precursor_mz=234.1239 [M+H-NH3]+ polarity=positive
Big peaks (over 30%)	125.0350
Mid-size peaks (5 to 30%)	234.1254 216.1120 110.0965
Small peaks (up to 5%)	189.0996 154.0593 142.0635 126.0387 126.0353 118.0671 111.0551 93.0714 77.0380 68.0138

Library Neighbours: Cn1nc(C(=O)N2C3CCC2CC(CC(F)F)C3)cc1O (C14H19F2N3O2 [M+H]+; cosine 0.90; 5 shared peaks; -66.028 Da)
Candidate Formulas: C12H18N4O2 (+0.8 ppm), C9H19FN4O3 (-3.8 ppm), C10H23N2O3P (-5.8 ppm), C11H23ClN2O2 (-6.5 ppm); 7 CHNOPSFCl formulas within 10 ppm
Formula: C12H18N4O2
Neutral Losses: H2O (water) to 216.1120
Smiles: Cn1nc(C(=O)NC2CC(N)C23CCC3)cc1O
Name: N-{3-aminospiro[3.3]heptan-1-yl}-5-hydroxy-1-methyl-1H-pyrazole-3-carboxamide
Instrument: Bruker timsTOF Pro 2
Collision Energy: 20/40/60 eV combined
Ccs: 152.0
